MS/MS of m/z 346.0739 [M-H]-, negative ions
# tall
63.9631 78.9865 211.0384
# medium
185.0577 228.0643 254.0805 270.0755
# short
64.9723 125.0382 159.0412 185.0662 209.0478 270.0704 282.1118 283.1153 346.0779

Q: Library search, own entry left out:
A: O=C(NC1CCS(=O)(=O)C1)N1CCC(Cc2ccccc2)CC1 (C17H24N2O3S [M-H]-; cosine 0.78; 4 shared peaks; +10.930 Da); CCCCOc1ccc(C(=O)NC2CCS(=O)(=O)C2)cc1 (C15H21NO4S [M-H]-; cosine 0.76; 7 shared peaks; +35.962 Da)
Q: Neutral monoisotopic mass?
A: 347.0803
Q: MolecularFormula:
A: C15H16F3NO3S
Q: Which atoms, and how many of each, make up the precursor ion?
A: C15H15F3NO3S-
Q: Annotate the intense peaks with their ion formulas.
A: 254.0805 C13H11F3NO-; 211.0384 C11H6F3O-; 185.0577 C10H8F3-; 78.9865 CH3O2S-; 63.9631 O2S-
Q: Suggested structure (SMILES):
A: O=C(NC1CCS(=O)(=O)C1)C1CC1c1cccc(C(F)(F)F)c1
Q: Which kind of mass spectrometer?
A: Bruker timsTOF Pro 2
Q: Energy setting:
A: 40 eV
Q: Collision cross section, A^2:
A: 182.7
